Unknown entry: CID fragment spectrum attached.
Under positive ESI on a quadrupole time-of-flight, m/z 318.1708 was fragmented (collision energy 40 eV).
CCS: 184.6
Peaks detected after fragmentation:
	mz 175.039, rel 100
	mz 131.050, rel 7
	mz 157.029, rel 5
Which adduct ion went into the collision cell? [M+H]+
Provide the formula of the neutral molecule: C18H23NO4
Anyone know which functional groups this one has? carboxylic acid, tertiary amine, benzene ring, pyrrolidine, furan
Tentative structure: c1c(CN2CCC(OCC(C)C)C2)ccc2oc(C(=O)O)cc12
